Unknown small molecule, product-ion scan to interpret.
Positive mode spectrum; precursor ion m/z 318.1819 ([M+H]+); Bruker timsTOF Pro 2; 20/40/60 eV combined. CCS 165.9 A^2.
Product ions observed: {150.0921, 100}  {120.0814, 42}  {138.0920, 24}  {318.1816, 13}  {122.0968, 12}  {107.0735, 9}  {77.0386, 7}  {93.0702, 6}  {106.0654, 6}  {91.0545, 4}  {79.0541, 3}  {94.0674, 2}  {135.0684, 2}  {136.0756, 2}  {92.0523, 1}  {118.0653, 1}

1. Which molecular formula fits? C17H23N3O3
2. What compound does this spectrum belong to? 1-cyclopropyl-N-[(2-methoxy-4,6-dimethylpyridin-3-yl)methyl]-5-oxopyrrolidine-3-carboxamide
3. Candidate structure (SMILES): C1CC1N1CC(C(=O)NCc2c(C)cc(C)nc2OC)CC1=O
